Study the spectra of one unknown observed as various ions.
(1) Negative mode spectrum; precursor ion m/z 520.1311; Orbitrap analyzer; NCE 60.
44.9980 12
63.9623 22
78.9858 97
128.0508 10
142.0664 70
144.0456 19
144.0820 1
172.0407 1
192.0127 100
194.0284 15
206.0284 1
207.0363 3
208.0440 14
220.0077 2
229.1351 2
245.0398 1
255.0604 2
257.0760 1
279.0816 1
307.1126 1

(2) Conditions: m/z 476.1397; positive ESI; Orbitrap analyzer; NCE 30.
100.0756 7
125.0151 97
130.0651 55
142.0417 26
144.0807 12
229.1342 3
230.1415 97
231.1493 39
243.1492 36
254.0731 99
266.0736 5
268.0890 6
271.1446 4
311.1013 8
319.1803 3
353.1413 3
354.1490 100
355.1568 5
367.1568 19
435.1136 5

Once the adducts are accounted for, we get 475.1329 from 520.1311 as [M+HCOO]-, 475.1324 from 476.1397 as [M+H]+.
Formula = C23H26ClN3O4S
Fragments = from the [M+HCOO]- precursor, 192.0127 C9H6NO2S-, 144.0456 C9H6NO-, 142.0664 C10H8N-, 78.9858 CH3O2S-, 63.9623 O2S-
Smiles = CCN(CC)C(=O)Cn1cc(S(=O)(=O)CC(=O)NCc2ccccc2Cl)c2ccccc21
